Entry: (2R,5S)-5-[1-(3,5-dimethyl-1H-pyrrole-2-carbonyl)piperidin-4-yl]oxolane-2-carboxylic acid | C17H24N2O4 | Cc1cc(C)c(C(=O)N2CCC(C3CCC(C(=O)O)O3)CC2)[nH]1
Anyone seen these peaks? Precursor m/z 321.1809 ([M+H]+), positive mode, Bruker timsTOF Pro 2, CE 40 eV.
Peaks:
    m/z:200.1289 | intensity:100
    m/z:180.1023 | intensity:4
    m/z:154.1232 | intensity:28
    m/z:152.1075 | intensity:3
    m/z:122.0607 | intensity:68
    m/z:119.0861 | intensity:3
    m/z:115.0394 | intensity:3
    m/z:110.0967 | intensity:4
    m/z:94.0656 | intensity:6
    m/z:93.0706 | intensity:2
    m/z:91.0550 | intensity:2
    m/z:87.0447 | intensity:10
